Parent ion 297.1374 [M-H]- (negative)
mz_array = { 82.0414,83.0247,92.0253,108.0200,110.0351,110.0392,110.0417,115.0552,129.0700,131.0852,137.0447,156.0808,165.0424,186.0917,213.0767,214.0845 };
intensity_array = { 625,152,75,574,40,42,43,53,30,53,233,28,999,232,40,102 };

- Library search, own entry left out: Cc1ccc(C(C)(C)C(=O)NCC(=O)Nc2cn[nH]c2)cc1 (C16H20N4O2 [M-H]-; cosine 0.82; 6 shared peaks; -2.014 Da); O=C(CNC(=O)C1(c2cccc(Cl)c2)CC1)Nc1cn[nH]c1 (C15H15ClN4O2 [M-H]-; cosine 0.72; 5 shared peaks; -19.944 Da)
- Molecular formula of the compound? C16H18N4O2
- Assign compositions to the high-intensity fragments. 186.0917 C12H12NO-; 165.0424 C6H5N4O2-; 108.0200 C4H2N3O-; 83.0247 C3H3N2O-; 82.0414 C3H4N3-
- Groups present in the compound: amide, benzene ring, pyrazole
- Propose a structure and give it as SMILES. Cc1cccc(C2(C(=O)NCC(=O)Nc3cn[nH]c3)CC2)c1
- Name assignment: 2-{[1-(3-methylphenyl)cyclopropyl]formamido}-N-(1H-pyrazol-4-yl)acetamide
- Instrument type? Bruker timsTOF Pro 2
- CE: 40 eV
- CCS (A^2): 176.6
